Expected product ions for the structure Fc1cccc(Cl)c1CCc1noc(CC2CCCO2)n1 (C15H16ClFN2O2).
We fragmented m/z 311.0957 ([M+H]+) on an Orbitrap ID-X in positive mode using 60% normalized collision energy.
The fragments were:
"m/z","rel_int","annotation"
"41.0384","11","C3H5+"
"71.0488","100","C4H7O+"
"124.0551","42",""
"158.0163","69",""
"163.0660","31","C9H8FN2+"
"164.0739","66","C9H9FN2+"
"171.0114","13",""
"182.0164","32",""
"199.0435","11","C9H9ClFN2+"
